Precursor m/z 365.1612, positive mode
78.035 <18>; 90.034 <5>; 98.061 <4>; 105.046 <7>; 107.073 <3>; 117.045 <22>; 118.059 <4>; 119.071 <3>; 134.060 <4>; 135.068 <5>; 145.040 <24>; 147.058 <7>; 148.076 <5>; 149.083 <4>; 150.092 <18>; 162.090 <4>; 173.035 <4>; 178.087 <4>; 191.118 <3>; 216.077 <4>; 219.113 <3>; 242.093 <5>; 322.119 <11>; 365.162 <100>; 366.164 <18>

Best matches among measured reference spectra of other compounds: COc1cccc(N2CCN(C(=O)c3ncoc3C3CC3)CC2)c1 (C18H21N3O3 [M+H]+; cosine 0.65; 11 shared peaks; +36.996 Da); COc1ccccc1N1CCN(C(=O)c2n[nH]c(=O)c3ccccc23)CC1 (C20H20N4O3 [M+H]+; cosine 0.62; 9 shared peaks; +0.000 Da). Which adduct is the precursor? [M+H]+. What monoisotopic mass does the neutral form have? 364.1535. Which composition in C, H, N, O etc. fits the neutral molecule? C20H20N4O3. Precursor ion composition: C20H21N4O3+. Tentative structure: N1(c2cccc(OC)c2)CCN(C(=O)c2cc(-c3ccccn3)no2)CC1. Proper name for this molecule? 1-(3-methoxyphenyl)-4-[3-(pyridin-2-yl)-1,2-oxazole-5-carbonyl]piperazine. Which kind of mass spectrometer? Bruker timsTOF Pro 2. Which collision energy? 20/40/60 eV combined. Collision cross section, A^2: 198.0.
